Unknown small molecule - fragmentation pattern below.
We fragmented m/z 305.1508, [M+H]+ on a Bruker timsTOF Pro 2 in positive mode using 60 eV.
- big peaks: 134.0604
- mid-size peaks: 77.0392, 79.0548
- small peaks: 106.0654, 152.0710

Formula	C16H20N2O4
Smiles	C(=O)(c1cc2c(cn1)OCCC2)N1CCCC1C(=O)OCC
